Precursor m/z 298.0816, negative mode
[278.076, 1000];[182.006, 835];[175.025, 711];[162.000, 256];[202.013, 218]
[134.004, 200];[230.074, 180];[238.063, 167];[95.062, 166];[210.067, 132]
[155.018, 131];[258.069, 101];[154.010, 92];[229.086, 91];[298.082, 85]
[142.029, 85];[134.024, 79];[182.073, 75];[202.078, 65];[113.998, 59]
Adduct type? [M-H]-. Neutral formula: C13H12F3N3O2. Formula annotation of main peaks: 278.076 C13H10F2N3O2-; 238.063 C13H8N3O2-; 230.074 C12H9FN3O-; 202.013 C8H3F3NO2-; 182.006 C8H2F2NO2-; 175.025 C7H4F3NO-; 162.000 C8HFNO2-; 134.004 C7HFNO-. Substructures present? amide; phenol; benzene ring; pyrazole; trifluoromethyl. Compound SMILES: C(F)(F)(F)c1cc(NC(=O)c2cc(C)nn2C)ccc1O. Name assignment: N-[4-hydroxy-3-(trifluoromethyl)phenyl]-1,3-dimethyl-1H-pyrazole-5-carboxamide. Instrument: Bruker timsTOF Pro 2. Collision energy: 40 eV. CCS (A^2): 164.3.
